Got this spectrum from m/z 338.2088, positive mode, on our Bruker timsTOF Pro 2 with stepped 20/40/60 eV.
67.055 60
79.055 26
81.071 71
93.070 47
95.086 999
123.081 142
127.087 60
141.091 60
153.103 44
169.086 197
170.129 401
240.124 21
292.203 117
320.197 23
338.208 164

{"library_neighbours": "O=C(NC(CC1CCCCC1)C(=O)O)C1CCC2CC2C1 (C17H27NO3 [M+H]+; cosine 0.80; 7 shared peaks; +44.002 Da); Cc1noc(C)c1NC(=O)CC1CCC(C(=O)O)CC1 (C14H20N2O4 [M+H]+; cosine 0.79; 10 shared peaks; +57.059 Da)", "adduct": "[M+H]+", "formula": "C17H27N3O4", "smiles": "CC(NC(=O)CC1CCC(C(=O)O)CC1)c1nc(C(C)(C)C)no1", "name": "4-({[1-(3-tert-butyl-1,2,4-oxadiazol-5-yl)ethyl]carbamoyl}methyl)cyclohexane-1-carboxylic acid"}
